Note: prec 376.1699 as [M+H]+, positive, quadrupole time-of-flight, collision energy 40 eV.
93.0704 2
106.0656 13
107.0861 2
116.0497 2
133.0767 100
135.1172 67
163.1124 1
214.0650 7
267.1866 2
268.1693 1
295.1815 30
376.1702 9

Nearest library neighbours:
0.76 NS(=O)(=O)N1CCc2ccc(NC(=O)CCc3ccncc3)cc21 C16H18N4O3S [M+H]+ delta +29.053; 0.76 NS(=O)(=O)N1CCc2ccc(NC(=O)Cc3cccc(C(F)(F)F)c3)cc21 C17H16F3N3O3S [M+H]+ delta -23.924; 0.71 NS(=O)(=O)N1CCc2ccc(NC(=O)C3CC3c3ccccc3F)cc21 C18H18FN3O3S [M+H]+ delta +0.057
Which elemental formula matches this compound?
C19H25N3O3S
Composition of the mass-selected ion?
C19H26N3O3S+
The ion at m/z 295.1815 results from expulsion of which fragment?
H3NO2S
Count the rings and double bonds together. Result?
9
What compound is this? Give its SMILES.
NS(=O)(=O)N1CCc2ccc(NC(=O)C3C4CC5CC(C4)CC3C5)cc21
Identify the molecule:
N-(1-sulfamoyl-2,3-dihydro-1H-indol-6-yl)adamantane-2-carboxamide
